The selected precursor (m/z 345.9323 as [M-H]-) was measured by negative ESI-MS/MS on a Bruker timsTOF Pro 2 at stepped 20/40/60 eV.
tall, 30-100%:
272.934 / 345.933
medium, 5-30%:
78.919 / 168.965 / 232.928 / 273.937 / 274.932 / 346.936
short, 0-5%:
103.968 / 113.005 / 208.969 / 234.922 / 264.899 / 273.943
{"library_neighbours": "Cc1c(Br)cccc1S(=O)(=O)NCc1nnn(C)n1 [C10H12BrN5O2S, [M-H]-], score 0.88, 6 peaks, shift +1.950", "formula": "C10H10BrN3O2S2", "precursor_ion": "C10H9BrN3O2S2-", "diagnostic_ions": "78.919 = bromide", "smiles": "c1(C)nnc(NS(=O)(=O)c2ccc(Br)cc2C)s1"}
